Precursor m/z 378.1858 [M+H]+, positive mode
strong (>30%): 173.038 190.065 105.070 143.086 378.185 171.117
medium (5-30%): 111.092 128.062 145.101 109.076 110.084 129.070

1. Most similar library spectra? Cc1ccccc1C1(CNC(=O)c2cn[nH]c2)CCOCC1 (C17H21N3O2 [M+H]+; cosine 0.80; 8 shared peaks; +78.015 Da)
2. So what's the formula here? C19H27N3O3S
3. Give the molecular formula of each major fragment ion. 171.117 C13H15+; 145.101 C11H13+; 143.086 C11H11+; 128.062 C10H8+; 111.092 C6H11N2+; 110.084 C6H10N2+; 109.076 C6H9N2+; 105.070 C8H9+
4. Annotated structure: Cn1nc(C)c(S(=O)(=O)NCC2(c3ccccc3C)CCOCC2)c1C
5. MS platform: Bruker timsTOF Pro 2
6. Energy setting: stepped 20/40/60 eV
7. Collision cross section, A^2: 183.6
